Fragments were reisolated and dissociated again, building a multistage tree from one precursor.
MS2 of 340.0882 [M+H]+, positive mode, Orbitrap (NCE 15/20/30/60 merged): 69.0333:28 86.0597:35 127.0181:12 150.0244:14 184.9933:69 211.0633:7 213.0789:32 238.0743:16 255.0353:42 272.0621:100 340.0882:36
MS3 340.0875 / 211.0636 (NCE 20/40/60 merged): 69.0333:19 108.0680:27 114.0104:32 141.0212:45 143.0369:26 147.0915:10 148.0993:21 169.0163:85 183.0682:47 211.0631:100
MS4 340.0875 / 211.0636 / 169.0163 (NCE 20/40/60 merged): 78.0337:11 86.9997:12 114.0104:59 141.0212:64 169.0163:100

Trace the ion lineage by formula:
C15H19ClN3O2S+, minus C5H7NOS gives C10H12ClN2O+, minus C3H6 gives C7H6ClN2O+
What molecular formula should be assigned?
C15H18ClN3O2S
Structure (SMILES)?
CCCC(=O)Nc1ccc(Cl)c(NC(=S)NC(=O)C2CC2)c1
